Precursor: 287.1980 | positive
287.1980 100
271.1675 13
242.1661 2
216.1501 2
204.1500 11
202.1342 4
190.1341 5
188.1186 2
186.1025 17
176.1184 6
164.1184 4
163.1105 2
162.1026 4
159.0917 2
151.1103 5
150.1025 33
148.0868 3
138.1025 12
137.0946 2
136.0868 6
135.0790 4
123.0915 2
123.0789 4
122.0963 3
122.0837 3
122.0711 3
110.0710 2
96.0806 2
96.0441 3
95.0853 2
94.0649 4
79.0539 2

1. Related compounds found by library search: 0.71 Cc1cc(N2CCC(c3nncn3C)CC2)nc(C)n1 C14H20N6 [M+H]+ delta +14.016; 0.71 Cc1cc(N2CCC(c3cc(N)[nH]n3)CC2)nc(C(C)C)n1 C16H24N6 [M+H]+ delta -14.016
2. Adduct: [M+H]+
3. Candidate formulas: C17H25F3 (-0.4 ppm), C15H22N6 (+0.5 ppm), C14H26F4O (-4.4 ppm); 4 CHNOPSFCl formulas within 5 ppm
4. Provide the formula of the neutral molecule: C15H22N6
5. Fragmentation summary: 271.1675 C14H19N6+; 186.1025 C11H12N3+; 150.1025 C8H12N3+
6. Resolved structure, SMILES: Cc1nc(C2CCCN(c3cc(C(C)C)ncn3)C2)n[nH]1
7. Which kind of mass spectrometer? Orbitrap ID-X
8. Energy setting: merged NCE 20/60
